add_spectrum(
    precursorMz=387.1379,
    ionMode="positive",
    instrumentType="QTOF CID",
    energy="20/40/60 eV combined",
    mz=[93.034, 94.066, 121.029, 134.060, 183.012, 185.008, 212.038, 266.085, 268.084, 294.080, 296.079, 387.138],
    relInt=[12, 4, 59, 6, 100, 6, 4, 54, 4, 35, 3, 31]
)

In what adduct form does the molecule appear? [M+H]+
Formula: C20H22N2O4S
Structure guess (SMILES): CS(=O)(=O)c1ccc(C(=O)N2CCCC(C(=O)Nc3ccccc3)C2)cc1
